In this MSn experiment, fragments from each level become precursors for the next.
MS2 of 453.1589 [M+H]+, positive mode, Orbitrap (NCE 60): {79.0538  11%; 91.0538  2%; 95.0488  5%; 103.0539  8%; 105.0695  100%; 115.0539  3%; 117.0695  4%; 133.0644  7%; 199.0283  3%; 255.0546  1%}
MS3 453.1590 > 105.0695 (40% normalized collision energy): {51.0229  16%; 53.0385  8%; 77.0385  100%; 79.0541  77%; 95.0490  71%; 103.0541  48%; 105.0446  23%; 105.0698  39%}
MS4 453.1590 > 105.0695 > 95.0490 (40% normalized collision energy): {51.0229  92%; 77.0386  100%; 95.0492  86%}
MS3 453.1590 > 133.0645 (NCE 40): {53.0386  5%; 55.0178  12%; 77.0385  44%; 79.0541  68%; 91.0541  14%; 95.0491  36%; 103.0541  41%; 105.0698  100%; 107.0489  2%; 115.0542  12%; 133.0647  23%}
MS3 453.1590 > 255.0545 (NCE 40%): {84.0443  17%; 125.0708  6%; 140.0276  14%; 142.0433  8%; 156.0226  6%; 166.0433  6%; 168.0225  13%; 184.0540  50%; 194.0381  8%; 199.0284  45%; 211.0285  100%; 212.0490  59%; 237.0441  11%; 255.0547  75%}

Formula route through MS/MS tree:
C23H25N4O4S+ -(C15H16N4O4S)-> C8H9+
C23H25N4O4S+ -(C14H16N4O3S)-> C9H9O+
C23H25N4O4S+ -(C14H14O)-> C9H11N4O3S+
Formula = C23H24N4O4S
Smiles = Cn1c(=O)[nH]c(=O)c2c1nc(SCCc1ccccc1)n2CC(O)COc1ccccc1
